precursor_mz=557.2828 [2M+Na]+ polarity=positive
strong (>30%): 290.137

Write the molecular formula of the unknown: C14H21NO4. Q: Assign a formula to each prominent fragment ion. 290.137 C14H21NNaO4+. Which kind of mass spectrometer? Bruker timsTOF Pro 2. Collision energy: stepped 20/40/60 eV. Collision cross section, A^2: 219.6.
